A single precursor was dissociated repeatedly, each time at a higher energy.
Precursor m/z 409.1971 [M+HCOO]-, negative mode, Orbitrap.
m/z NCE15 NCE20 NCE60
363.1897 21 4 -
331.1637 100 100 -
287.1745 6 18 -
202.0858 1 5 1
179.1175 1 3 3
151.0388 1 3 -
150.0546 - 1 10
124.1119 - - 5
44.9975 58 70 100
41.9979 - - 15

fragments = 44.9975 CHO2-, 41.9979 CNO-
formula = C19H28N2O5
name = methyl N-(4-(((4-methoxyphenyl)carbonyl)amino)butanoyl)leucinate
smiles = N(C(=O)CCCNC(=O)c1ccc(OC)cc1)C(CC(C)C)C(=O)OC
